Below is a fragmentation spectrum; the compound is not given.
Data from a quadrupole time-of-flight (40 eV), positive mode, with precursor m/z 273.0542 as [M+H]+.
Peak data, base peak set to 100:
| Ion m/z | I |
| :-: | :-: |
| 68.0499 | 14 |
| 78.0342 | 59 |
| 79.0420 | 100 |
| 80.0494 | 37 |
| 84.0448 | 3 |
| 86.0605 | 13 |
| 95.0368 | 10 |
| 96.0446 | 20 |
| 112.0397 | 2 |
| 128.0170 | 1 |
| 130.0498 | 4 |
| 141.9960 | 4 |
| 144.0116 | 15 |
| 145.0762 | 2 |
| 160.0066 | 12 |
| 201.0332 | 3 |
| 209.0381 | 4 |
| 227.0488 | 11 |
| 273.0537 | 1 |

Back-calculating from [M+H]+, 273.0542 - 1.0073 yields a neutral mass of 272.0469 Da.
Mass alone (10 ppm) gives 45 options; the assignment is C10H12N2O5S, error +0.8 ppm, RDBE 6.
So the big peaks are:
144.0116 C5H6NO2S+, loss of C5H7NO3
96.0446 C5H6NO+, loss of C5H7NO4S
86.0605 C4H8NO+, loss of C6H5NO4S
80.0494 C5H6N+, loss of C5H7NO5S
79.0420 C5H5N+, loss of C5H8NO5S
78.0342 C5H4N+, loss of C5H9NO5S
68.0499 C4H6N+, loss of C6H7NO5S
Fragment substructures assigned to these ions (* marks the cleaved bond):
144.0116 *S(=O)(=O)c1cccnc1
86.0605 *C1CC(O)CN1*
80.0494 *c1cccnc1
79.0420 *c1cccnc1
The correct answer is (2R,4R)-4-hydroxy-1-(pyridine-3-sulfonyl)pyrrolidine-2-carboxylic acid, C10H12N2O5S, SMILES O=C(O)C1CC(O)CN1S(=O)(=O)c1cccnc1.
